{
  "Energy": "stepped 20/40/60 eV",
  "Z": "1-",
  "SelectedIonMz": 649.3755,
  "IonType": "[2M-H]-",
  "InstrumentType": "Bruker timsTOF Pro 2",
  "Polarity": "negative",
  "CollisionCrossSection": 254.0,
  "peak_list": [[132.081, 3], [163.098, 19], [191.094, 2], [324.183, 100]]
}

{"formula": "C18H23N5O", "precursor_ion": "C36H45N10O2-", "fragments": "324.183 C18H22N5O-; 163.098 C8H11N4-", "smiles": "CC1Cc2ccccc2N1C(=O)CN1CCC(c2nnc[nH]2)CC1", "name": "1-(2-methyl-2,3-dihydro-1H-indol-1-yl)-2-[4-(4H-1,2,4-triazol-3-yl)piperidin-1-yl]ethan-1-one"}
